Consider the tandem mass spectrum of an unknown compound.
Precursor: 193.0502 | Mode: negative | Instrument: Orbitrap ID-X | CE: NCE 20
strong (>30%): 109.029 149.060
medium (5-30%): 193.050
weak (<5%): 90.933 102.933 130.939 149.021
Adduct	[M-H]-
Formula	C10H10O4
Smiles	CC1(C(=O)O)COc2ccccc2O1
